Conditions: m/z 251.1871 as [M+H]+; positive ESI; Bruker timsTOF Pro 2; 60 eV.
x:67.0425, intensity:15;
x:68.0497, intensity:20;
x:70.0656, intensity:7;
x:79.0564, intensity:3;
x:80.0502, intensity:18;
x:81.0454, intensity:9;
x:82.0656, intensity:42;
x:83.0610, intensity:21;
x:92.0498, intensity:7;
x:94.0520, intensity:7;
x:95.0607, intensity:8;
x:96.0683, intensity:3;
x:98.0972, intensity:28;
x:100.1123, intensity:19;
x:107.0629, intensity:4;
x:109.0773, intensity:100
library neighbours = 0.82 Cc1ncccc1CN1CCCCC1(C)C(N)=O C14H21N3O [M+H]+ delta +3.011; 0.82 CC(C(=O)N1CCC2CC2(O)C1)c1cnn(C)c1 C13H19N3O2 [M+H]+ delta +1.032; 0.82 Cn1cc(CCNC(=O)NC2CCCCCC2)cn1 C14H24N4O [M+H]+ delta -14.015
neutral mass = 250.1794
candidate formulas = C13H22N4O (+1.8 ppm), C10H23FN4O2 (-2.7 ppm), C11H27N2O2P (-4.8 ppm), C12H27ClN2O (-5.5 ppm), C12H26O5 (+7.2 ppm)
formula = C13H22N4O
groups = urea; pyrazole
smiles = Cn1cc(CCNC(=O)N2CCCCCC2)cn1
